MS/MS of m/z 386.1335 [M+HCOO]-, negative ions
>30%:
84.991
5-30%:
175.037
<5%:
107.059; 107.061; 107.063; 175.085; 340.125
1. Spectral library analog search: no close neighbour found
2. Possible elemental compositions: C16H18F3N3O2 (+0.5 ppm), C10H20FN5O7 (+1.8 ppm), C11H21F6N3S (-2.2 ppm), C8H19F4N5O5 (+9.0 ppm), C14H20FN5O2S (+9.2 ppm); 56 CHNOPSFCl formulas within 10 ppm
3. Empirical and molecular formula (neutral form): C16H18F3N3O2
4. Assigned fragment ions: 84.991 CF3O-
5. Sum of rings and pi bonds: 8
6. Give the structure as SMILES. N#CC1CCN(C(=O)NCCc2ccc(OC(F)(F)F)cc2)CC1
7. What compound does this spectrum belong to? 4-cyano-N-{2-[4-(trifluoromethoxy)phenyl]ethyl}piperidine-1-carboxamide
8. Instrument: Bruker timsTOF Pro 2
9. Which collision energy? 40 eV
10. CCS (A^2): 188.0
